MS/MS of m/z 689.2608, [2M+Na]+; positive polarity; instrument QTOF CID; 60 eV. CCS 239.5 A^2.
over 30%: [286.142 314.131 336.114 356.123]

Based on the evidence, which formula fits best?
C16H19F4NO2
